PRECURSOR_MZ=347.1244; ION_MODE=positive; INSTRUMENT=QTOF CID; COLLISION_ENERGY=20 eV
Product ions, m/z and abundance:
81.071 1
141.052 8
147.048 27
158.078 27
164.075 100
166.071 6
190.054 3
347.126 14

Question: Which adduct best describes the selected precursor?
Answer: [M+H]+
Question: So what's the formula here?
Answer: C15H20F2N2O3S
Question: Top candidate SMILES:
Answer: c1ccc(F)c(CCNC(=O)NCC2CCS(=O)(=O)CC2)c1F
Question: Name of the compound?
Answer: 3-[2-(2,6-difluorophenyl)ethyl]-1-[(1,1-dioxo-1lambda6-thian-4-yl)methyl]urea
